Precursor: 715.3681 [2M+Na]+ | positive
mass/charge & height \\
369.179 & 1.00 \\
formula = C19H26N2O4
fragments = 369.179 C19H26N2NaO4+
instrument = Bruker timsTOF Pro 2
collision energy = 40 eV
ccs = 263.5
